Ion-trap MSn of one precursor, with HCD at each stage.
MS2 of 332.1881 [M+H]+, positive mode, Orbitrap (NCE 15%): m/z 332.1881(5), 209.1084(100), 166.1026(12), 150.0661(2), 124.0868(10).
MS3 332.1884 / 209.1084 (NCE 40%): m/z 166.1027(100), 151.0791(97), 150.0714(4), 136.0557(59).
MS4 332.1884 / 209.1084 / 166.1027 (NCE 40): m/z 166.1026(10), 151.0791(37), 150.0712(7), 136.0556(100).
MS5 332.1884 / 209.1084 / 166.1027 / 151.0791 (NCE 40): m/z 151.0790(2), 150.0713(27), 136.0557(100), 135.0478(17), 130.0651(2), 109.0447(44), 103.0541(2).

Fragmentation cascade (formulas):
C17H23FN5O+, minus C6H9N3 gives C11H14FN2O+, minus CHNO gives C10H13FN+, minus CH3 gives C9H10FN+
Provide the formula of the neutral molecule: C17H22FN5O. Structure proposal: c1(N(C)C)ccc(F)cc1C(C)NC(=O)NCc1ccnc(C)n1.
